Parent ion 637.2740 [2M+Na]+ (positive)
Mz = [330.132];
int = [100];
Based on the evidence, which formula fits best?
C16H21NO5
Fragment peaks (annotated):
330.132 C16H21NNaO5+
Which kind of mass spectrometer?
Bruker timsTOF Pro 2
CE:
40 eV
CCS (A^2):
269.0
